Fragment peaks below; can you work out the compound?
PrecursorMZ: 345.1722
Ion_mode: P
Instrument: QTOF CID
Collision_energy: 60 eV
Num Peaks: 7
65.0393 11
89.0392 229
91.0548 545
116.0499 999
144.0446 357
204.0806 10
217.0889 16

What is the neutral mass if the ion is [M+H]+? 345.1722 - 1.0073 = 344.1649 Da.
Mass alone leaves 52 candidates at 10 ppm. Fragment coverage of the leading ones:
C18H21FN4O2 +0.2 ppm, 100%
C19H25N2O2P -1.3 ppm, 100%
C21H20N4O +3.5 ppm, 100%
Parsimony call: C21H20N4O (+3.5 ppm, RDBE 14) beats C18H21FN4O2, which covers the fragments equally but needs more heteroatom kinds.
Annotated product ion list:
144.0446 C9H6NO+, loss of C12H15N3
116.0499 C8H6N+, loss of C13H15N3O
91.0548 C7H7+, loss of C14H14N4O; benzyl/tropylium
89.0392 C7H5+, loss of C14H16N4O
Structural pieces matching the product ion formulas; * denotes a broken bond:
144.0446 *C(=O)c1cc2ccccn2c1
116.0499 *c1cc2ccccn2c1
91.0548 *Cc1ccccc1
89.0392 *Cc1ccccc1
With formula C21H20N4O, the structure that explains the spectrum is CN(Cc1nccn1Cc1ccccc1)C(=O)c1cc2ccccn2c1.
